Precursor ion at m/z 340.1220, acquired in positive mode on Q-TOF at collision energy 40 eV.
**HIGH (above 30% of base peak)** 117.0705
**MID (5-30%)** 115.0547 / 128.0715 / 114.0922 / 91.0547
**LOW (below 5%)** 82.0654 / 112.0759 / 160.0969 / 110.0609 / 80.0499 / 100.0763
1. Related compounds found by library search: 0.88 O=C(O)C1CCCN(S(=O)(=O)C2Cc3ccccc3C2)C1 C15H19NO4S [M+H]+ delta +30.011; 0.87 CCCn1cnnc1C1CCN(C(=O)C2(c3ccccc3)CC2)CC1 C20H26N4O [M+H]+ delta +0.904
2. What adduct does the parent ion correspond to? [M+H]+
3. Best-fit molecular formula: C16H21NO5S
4. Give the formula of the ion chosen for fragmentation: C16H22NO5S+
5. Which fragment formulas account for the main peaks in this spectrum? 160.0969 C7H14NO3+; 128.0715 C6H10NO2+; 117.0705 C9H9+; 115.0547 C9H7+; 114.0922 C6H12NO+; 112.0759 C6H10NO+; 91.0547 C7H7+; 82.0654 C5H8N+
6. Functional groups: carboxylic acid; methoxy; sulfonamide; benzene ring; piperidine
7. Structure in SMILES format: c1ccc2c(c1)CC(S(=O)(=O)N1CCCC(OC)(C(=O)O)C1)C2
